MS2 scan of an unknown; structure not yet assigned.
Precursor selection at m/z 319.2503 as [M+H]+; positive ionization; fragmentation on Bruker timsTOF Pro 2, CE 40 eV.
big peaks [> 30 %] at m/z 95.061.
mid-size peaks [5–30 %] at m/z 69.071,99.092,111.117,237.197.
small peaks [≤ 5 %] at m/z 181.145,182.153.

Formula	C18H30N4O
Smiles	CCC1CCC(C(=O)N2CCN(Cc3nccn3C)CC2)CC1
